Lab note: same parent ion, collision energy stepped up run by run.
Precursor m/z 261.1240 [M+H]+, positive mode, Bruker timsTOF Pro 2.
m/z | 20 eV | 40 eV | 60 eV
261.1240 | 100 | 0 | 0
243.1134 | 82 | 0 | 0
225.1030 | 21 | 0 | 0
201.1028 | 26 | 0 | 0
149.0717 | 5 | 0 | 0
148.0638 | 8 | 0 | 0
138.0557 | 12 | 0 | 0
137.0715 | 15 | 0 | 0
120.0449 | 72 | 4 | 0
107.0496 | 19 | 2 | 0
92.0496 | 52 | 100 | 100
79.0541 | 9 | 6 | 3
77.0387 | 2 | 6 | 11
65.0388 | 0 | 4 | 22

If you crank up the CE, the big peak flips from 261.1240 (C14H17N2O3+) to 92.0496 (C6H6N+).
FORMULA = C14H16N2O3
SMILES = Cc1ccnc(C(=O)NC2CC2C2CC2C(=O)O)c1
